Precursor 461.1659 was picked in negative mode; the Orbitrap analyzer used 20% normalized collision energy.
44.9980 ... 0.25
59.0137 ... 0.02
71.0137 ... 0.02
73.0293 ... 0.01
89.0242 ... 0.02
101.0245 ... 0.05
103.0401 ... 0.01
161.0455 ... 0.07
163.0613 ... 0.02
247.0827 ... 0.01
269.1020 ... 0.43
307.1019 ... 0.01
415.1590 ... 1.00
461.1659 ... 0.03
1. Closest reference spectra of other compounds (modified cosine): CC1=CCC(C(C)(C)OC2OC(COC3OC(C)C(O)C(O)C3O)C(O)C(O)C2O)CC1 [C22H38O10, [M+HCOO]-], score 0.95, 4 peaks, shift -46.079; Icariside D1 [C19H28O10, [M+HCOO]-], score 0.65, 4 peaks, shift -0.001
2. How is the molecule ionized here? [M+HCOO]-
3. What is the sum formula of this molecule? C19H28O10
4. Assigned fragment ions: 415.1590 C19H27O10-, 269.1020 C13H17O6-, 44.9980 CHO2-
5. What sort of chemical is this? Organooxygen compounds / Carbohydrates and carbohydrate conjugates
6. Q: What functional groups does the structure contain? alcohol, glycoside, benzene ring
7. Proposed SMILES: CC1OC(OCC2OC(OCc3ccccc3)C(O)C(O)C2O)C(O)C(O)C1O
8. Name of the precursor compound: hydrangeifolin I
